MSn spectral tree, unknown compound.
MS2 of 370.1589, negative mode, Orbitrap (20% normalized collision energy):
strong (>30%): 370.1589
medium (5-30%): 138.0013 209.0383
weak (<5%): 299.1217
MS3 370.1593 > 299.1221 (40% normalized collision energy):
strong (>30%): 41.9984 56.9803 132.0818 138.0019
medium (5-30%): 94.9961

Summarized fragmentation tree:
C20H24N3O2S- -(C3H5NO)-> C17H19N2OS-
adduct: [M-H]-
formula: C20H25N3O2S
smiles: c1(C)cccc(C2CCCN2C(=O)Nc2cc(C(=O)NCC)sc2C)c1
